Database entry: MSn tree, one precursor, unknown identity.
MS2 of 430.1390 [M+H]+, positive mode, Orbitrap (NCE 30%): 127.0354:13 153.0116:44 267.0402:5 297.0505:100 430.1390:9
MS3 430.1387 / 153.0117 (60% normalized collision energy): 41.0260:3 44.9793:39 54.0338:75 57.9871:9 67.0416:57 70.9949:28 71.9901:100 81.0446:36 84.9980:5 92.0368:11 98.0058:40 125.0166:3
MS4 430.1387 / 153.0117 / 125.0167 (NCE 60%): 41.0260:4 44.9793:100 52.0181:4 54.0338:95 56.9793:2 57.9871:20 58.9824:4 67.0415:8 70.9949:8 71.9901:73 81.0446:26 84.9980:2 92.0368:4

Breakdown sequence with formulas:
C22H22F2N3O2S+, minus C16H17F2NO gives C6H5N2OS+, minus CO gives C5H5N2S+
FORMULA	C22H21F2N3O2S
SMILES	O=C(CSc1ncc(CO)n1Cc1c(F)cccc1F)N1CCCc2ccccc21
